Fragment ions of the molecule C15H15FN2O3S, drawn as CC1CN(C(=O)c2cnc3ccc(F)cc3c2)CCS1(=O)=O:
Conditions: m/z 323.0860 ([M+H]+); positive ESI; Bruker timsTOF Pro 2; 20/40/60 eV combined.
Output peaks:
101.0390|3 126.0343|2 [C9H4N+] 128.0500|2 [C9H6N+] 146.0407|21 [C9H5FN+] 148.0563|21 [C9H7FN+] 161.0639|3 174.0361|7 176.0514|39 [C10H7FNO+] 323.0879|100 [C15H16FN2O3S+]
Ion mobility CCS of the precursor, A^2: 172.5
